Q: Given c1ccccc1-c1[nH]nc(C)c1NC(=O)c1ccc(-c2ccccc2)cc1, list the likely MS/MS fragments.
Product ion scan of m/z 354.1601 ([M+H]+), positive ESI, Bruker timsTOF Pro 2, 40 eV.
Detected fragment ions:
large (30-100%) at m/z 153.070 [C12H9+],181.065 [C13H9O+].
medium (5-30%) at m/z 152.062 [C12H8+].
small (0-5%) at m/z 157.076 [C10H9N2+],200.083 [C11H10N3O+],336.150 [C23H18N3+].
Ion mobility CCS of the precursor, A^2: 199.5
